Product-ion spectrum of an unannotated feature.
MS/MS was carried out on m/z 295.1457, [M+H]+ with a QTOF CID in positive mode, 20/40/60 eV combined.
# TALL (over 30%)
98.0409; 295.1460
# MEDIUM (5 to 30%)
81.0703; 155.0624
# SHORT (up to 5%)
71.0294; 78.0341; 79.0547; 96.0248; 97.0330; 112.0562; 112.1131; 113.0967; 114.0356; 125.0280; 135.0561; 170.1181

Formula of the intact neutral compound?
C15H19FN2O3
Elucidated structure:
COC(=O)C1(N(C)C(=O)c2ccncc2F)CCCCC1
Name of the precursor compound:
methyl 1-(N-methyl-3-fluoropyridine-4-amido)cyclohexane-1-carboxylate
